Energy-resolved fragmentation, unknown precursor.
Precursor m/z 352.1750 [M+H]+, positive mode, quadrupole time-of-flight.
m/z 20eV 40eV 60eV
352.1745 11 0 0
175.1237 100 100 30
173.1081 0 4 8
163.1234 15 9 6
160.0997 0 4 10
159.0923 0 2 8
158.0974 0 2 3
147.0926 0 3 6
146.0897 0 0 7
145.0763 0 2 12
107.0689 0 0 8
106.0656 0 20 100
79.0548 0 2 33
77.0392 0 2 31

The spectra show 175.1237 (C11H15N2+) as the strongest signal at low energy, with 106.0656 (C7H8N+) taking its place at high energy.
Question: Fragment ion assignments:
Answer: 175.1237 C11H15N2+; 163.1234 C10H15N2+; 145.0763 C9H9N2+; 106.0656 C7H8N+; 77.0392 C6H5+
Question: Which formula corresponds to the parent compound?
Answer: C17H20F3N5
Question: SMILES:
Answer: n1c(C(F)(F)F)cc(C)nc1NCc1ccc(C)nc1N1CCCC1
